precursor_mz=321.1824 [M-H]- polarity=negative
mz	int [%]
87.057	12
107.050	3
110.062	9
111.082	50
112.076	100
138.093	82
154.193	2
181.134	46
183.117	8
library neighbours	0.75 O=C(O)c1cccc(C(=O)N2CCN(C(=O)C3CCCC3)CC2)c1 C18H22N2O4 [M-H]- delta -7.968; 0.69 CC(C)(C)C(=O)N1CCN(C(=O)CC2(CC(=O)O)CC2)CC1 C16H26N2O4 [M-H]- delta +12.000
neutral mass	322.1893
formula	C17H26N2O4
fragments	181.134 C10H17N2O-; 138.093 C8H12NO-; 112.076 C6H10NO-; 111.082 C7H11O-; 87.057 C3H7N2O-
rdbe	6
groups	carboxylic acid, amide, piperidine
smiles	CC(NC(=O)C1CCCC1)C(=O)N1CCC2(CC1)CC2C(=O)O
instrument	Bruker timsTOF Pro 2
collision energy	60 eV
ccs	185.8
